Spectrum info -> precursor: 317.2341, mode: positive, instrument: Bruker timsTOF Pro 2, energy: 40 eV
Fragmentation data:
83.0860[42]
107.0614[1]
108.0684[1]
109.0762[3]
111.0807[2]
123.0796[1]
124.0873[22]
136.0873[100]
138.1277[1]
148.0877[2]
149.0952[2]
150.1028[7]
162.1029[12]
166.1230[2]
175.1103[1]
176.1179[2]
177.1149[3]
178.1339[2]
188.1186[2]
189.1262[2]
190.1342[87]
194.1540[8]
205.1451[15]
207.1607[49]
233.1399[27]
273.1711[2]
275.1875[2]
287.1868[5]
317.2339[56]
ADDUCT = [M+H]+
FORMULA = C18H28N4O
SMILES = CCc1cc(N2CCC(NC(=O)C(C)(C)C3CC3)CC2)ncn1
